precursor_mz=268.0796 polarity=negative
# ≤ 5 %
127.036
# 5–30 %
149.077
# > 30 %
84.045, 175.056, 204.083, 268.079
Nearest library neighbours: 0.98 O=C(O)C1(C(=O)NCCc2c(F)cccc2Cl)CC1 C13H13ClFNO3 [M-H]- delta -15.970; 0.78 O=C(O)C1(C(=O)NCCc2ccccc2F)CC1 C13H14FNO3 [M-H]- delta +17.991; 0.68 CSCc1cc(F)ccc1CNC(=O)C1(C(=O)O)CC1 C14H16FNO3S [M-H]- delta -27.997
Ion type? [M-H]-
Formula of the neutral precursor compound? C13H13F2NO3
Peak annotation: 204.083 C12H11FNO-, 127.036 C7H5F2-, 84.045 C4H6NO-
Report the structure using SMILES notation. C(=O)(O)C1(C(=O)NCCc2c(F)cccc2F)CC1
MS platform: Bruker timsTOF Pro 2
Collision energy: 20 eV
Collision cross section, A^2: 162.1
